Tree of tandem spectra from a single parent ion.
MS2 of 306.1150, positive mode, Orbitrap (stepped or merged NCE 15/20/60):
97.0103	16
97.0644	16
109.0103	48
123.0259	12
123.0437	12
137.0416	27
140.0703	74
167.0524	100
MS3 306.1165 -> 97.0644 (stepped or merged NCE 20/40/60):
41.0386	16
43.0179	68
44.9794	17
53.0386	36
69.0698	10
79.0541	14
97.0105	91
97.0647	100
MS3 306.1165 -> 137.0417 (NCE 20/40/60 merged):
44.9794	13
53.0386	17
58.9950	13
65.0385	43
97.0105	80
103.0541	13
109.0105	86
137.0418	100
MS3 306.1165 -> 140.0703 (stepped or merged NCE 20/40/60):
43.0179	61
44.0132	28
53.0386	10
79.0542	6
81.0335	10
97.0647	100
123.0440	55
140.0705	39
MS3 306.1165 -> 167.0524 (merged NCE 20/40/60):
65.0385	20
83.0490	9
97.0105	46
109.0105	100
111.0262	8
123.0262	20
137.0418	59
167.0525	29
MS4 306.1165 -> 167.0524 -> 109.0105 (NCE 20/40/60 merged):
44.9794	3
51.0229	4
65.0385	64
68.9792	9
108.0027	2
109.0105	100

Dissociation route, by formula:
C16H20NO3S+ -(C10H11NO2S)-> C6H9O+
C16H20NO3S+ -(C8H11NO3)-> C8H9S+
C16H20NO3S+ -(C9H10OS)-> C7H10NO2+
C16H20NO3S+ -(C7H9NO2)-> C9H11OS+ -(C3H6O)-> C6H5S+
1. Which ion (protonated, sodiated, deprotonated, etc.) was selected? [M+H]+
2. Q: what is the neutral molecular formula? C16H19NO3S
3. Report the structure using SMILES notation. Cc1cc(C(=O)NC2(c3cccs3)CCOCC2)c(C)o1
